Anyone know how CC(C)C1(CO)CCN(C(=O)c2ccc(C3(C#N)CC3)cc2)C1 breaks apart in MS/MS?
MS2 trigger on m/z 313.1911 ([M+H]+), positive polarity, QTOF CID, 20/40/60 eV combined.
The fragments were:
abundant (above 30% of base peak): m/z 115.0547, 170.0612, 313.1917
less abundant (5-30%): m/z 116.0523, 140.0501, 141.0578, 142.0656
low abundance (below 5%): m/z 89.0387
Ion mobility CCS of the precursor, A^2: 183.7
